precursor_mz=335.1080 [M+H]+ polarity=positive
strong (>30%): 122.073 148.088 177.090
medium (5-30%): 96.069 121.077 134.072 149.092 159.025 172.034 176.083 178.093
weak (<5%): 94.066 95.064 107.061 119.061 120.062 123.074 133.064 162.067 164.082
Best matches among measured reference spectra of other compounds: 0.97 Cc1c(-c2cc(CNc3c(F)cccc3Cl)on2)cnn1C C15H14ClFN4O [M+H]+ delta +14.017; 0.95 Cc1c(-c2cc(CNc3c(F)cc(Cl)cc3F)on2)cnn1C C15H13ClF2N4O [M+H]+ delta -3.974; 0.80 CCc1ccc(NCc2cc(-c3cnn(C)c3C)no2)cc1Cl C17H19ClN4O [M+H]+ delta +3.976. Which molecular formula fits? C16H16ClFN4O. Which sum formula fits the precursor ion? C16H17ClFN4O+. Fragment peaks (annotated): 172.034 C8H8ClFN+, 96.069 C5H8N2+. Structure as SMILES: Cc1cc(NCc2cc(-c3cnn(C)c3C)no2)c(Cl)cc1F. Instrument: Bruker timsTOF Pro 2. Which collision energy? 40 eV. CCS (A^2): 185.8.
